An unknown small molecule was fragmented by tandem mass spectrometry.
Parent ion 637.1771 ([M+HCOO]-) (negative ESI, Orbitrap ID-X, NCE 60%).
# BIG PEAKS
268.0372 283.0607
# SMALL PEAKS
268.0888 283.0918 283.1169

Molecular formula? C28H32O14. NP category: Shikimates and Phenylpropanoids > Flavonoids > Flavones. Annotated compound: Linarin. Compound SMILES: c1cc(-c2cc(=O)c3c(O)cc(OC4OC(COC5OC(C)C(O)C(O)C5O)C(O)C(O)C4O)cc3o2)ccc1OC. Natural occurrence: Buddleja officinalis, Cirsium japonicum, Chrysanthemum x morifolium and 29 more.
